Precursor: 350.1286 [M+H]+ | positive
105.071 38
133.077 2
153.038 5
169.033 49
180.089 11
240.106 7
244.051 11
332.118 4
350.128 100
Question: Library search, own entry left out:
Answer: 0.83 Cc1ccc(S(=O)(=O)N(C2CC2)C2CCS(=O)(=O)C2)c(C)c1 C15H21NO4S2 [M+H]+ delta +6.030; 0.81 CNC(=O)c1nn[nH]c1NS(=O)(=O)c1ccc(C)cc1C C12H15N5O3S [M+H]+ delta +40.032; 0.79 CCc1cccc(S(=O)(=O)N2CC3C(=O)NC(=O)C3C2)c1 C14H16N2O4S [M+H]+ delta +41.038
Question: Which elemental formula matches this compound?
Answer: C15H19N5O3S
Question: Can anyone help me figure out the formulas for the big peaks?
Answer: 332.118 C15H18N5O2S+, 180.089 C7H10N5O+, 169.033 C8H9O2S+, 153.038 C8H9OS+, 105.071 C8H9+
Question: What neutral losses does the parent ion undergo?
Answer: H2O (water) to 332.118
Question: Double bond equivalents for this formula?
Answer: 9
Question: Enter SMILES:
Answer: Cc1ccc(S(=O)(=O)Nc2[nH]nnc2C(=O)N2CCCC2)c(C)c1
Question: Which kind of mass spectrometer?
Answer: Bruker timsTOF Pro 2
Question: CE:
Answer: 20 eV
Question: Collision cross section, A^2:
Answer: 178.6
